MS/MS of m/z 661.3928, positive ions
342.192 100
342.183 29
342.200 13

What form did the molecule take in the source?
[2M+Na]+
What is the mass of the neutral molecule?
319.2008
Formula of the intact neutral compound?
C16H25N5O2
MS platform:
Bruker timsTOF Pro 2
Which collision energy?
20 eV
Collision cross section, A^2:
254.2
